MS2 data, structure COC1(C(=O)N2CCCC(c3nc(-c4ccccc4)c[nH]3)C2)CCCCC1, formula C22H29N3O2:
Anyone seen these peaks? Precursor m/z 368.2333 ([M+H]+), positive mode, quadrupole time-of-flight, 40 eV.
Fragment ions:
intense, 30-100%: 81.071 113.097 228.150
moderate, 5-30%: 79.056 109.066 159.093 171.092 199.124 211.123 254.130 308.213 336.208
faint, 0-5%: 226.135 318.197
CCS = 189.3
